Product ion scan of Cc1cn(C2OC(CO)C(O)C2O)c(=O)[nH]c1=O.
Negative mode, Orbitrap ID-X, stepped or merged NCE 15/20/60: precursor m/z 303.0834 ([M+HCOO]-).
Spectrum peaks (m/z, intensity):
41.998;278 | 44.998;69 | 124.040;27 | 125.035;120 | 167.046;90 | 214.071;24 | 257.077;999
